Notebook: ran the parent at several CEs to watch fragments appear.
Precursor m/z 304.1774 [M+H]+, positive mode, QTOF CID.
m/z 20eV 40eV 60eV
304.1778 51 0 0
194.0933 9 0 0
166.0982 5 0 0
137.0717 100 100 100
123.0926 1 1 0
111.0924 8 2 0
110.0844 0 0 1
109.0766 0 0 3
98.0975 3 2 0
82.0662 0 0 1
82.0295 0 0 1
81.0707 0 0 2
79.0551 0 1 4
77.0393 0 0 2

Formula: C15H21N5O2
Smiles: Cc1nn(C)c(C)c1C(=O)N1CCCCCC1c1ncon1
